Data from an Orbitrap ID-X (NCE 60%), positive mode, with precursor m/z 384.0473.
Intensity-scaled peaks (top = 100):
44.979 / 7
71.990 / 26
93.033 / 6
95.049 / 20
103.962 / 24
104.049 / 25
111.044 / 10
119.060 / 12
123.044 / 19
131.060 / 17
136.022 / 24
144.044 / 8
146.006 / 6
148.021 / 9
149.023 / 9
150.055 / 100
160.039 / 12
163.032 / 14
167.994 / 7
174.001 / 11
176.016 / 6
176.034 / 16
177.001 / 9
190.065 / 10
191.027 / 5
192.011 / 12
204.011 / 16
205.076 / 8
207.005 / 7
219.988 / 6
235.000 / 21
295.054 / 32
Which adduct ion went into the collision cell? [M+H]+. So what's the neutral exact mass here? 383.0398. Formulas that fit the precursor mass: C18H13N3O3S2 (+0.5 ppm), C21H9F4NS (+2.2 ppm), C18H8ClF2N5O (+3.9 ppm), C11H16ClFN5O3PS (+4.2 ppm), C15H12ClF2N5OS (-4.9 ppm); 91 CHNOPSFCl formulas within 5 ppm. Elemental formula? C18H13N3O3S2. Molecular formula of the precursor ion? C18H14N3O3S2+. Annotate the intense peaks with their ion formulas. 235.000 C10H7N2OS2+; 150.055 C8H8NO2+; 104.049 C7H6N+. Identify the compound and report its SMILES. c1ccccc1-n1c2c(sc1=S)C(=O)NC(c1ccc3c(c1)OCO3)N2. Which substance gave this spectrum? 5-(1,3-benzodioxol-5-yl)-3-phenyl-2-thioxo-2,3,5,6-tetrahydro[1,3]thiazolo[4,5-d]pyrimidin-7(4H)-one.
